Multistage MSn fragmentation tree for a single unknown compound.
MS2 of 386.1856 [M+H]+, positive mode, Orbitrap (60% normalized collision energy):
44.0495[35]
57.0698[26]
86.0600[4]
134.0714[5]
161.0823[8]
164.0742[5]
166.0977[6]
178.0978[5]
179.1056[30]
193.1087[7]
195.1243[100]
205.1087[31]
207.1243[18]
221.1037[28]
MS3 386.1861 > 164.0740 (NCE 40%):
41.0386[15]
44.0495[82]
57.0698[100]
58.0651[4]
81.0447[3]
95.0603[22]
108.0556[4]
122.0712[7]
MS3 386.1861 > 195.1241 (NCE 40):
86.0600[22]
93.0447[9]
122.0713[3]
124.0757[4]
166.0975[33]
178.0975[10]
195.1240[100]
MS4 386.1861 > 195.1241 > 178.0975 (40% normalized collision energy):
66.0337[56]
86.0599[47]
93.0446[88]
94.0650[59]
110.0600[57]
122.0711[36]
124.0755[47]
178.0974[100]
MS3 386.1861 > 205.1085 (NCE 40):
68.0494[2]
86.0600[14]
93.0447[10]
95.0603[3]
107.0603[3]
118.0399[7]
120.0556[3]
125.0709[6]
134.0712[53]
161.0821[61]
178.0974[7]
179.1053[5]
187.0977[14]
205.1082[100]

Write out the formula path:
C16H28N5O4S+ -(C10H14N4O2)-> C6H14NO2S+
C16H28N5O4S+ -(C7H13NO3S)-> C9H15N4O+ -(H3N)-> C9H12N3O+
C16H28N5O4S+ -(C6H15NO3S)-> C10H13N4O+
- Formula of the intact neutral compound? C16H27N5O4S
- Tentative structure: CCCCS(=O)(=O)N(C)CC(=O)NCc1nccc(N2CCOCC2)n1
